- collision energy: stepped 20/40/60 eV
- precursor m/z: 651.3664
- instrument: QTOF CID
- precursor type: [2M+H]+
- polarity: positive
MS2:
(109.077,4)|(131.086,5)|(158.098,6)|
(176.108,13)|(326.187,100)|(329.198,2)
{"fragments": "326.187 C19H24N3O2+, 176.108 C11H14NO+, 158.098 C11H12N+, 131.086 C10H11+, 109.077 C6H9N2+", "formula": "C19H23N3O2", "rdbe": "10", "groups": "amide, benzene ring, pyrrolidine, pyrazole", "smiles": "Cc1n[nH]c(C)c1CCC(=O)N1CCC2(C1)OCc1ccccc12"}
